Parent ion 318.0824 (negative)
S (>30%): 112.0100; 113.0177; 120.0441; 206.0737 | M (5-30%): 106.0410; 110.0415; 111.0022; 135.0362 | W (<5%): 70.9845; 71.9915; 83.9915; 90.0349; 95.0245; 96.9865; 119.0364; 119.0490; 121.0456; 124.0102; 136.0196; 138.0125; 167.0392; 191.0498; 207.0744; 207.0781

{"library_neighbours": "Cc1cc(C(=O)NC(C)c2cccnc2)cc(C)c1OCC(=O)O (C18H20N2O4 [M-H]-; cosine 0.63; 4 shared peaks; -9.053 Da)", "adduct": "[M-H]-", "neutral_mass": "319.0903", "formula": "C14H14FN5OS", "fragments": "138.0125 C5H4N3S-, 135.0362 C7H4FN2-, 120.0441 C7H6NO-, 110.0415 C6H5FN-", "name": "N-(3-fluorophenyl)-2-[methyl({6-methylimidazo[2,1-b][1,3,4]thiadiazol-2-yl})amino]acetamide", "smiles": "Cc1cn2nc(N(C)CC(=O)Nc3cccc(F)c3)sc2n1", "instrument": "Bruker timsTOF Pro 2", "collision_energy": "40 eV", "ccs": "177.0"}
